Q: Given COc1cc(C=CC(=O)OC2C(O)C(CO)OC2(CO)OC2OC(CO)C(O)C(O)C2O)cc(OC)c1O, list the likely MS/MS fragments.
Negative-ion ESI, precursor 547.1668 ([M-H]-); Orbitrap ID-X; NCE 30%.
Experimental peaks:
> 30 % at m/z 205.0494.
5–30 % at m/z 223.0600	341.1076.
≤ 5 % at m/z 89.0237	179.0551	190.0263	367.1024.
